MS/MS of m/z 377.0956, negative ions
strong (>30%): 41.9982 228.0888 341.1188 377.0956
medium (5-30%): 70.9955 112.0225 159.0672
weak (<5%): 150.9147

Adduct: [M+Cl]-
Formula: C16H18N6OS
Fragments: 341.1188 C16H17N6OS-, 228.0888 C11H10N5O-, 159.0672 C8H7N4-, 112.0225 C5H6NS-, 41.9982 CNO-
Smiles: Cc1nc(C)c(C(=O)NCCNc2cc(-n3cccc3)ncn2)s1
Instrument: Orbitrap ID-X, MSn scans merged into one pseudo-MS2
Collision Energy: NCE 15/20/40/60 merged
